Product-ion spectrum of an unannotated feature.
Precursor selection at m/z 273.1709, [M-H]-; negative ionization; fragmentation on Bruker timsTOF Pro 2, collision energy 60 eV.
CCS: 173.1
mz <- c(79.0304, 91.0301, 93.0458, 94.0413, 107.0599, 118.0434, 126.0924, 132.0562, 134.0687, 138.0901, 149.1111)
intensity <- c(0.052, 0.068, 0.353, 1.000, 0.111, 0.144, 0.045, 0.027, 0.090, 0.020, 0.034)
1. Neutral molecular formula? C15H22N4O
2. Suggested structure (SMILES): O=C(C1CCCCC1)N1CCC(Nc2cnccn2)C1
